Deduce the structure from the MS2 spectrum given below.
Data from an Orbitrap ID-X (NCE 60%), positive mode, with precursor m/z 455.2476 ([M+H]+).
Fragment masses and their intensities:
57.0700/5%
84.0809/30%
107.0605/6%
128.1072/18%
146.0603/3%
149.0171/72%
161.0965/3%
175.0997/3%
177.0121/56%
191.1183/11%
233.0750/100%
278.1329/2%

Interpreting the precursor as [M+H]+ gives M = 455.2476 - 1.0073, i.e. 454.2403 Da.
Within 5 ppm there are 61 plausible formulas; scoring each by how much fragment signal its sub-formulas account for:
C19H33F3N4O5 0.0 ppm, 95%
C25H34N4O2S +0.2 ppm, 100%
C13H34F3N8O4P +2.3 ppm, 93%
C22H35FN4O3S -2.3 ppm, 100%
C18H37ClFN6O2P +3.3 ppm, 95%
Candidate C25H34N4O2S preferred (+0.2 ppm, RDBE 11); candidates such as C22H35FN4O3S achieve the same coverage only with more heteroatom kinds.
Explained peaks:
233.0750 C12H13N2OS+, loss of C13H22N2O
191.1183 C11H15N2O+, loss of C14H20N2OS
177.0121 C8H5N2OS+, loss of C17H30N2O
149.0171 C7H5N2S+, loss of C18H30N2O2
128.1072 C7H14NO+, loss of C18H21N3OS
107.0605 C6H7N2+, loss of C19H28N2O2S
84.0809 C5H10N+, loss of C20H25N3O2S
57.0700 C4H9+, loss of C21H26N4O2S; butyl cation
These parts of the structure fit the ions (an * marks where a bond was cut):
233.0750 *NC(=S)NC(=O)c1ccc(C(C)(C)C)cc1
191.1183 *CCCCC(=O)Nc1ccc(N*)cc1
128.1072 *C(=O)CCCCN(C)C
107.0605 *Nc1ccc(N*)cc1
Which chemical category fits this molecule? Benzenoids > Benzene and substituted derivatives > N-phenylthioureas
On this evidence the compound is Tenovin-6 (C25H34N4O2S), SMILES O=C(NC(=S)Nc1ccc(NC(=O)CCCCN(C)C)cc1)c1ccc(C(C)(C)C)cc1.
